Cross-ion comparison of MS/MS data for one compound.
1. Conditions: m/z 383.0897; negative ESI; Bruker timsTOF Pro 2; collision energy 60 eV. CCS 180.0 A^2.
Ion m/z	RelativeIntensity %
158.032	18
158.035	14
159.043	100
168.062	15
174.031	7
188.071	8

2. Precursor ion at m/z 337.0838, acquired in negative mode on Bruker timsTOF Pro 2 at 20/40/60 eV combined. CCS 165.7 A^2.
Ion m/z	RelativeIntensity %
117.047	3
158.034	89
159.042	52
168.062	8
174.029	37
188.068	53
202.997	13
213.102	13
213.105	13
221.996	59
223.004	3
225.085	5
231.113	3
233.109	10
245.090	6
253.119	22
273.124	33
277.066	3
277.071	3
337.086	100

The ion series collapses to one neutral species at 338.0915 from 383.0897 as [M+HCOO]-, 338.0911 from 337.0838 as [M-H]-.
Question: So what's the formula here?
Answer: C13H17F3N2O3S
Question: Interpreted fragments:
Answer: from the [M+HCOO]- precursor, 159.043 C8H6F3-, 158.035 C8H5F3-
Question: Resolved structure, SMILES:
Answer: CCN(CC(=O)NC)S(=O)(=O)c1ccc(C)c(C(F)(F)F)c1
Question: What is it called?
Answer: 2-[N-ethyl-4-methyl-3-(trifluoromethyl)benzenesulfonamido]-N-methylacetamide
